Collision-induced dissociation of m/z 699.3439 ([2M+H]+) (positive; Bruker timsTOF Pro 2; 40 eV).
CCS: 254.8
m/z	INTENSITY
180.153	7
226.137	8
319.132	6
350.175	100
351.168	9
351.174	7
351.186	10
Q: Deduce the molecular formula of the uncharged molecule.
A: C17H24ClN5O
Q: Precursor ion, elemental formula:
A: C34H49Cl2N10O2+
Q: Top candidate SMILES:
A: CN1CCCC(CNC(=O)c2cc(Cl)cn2C)C1c1cncn1C
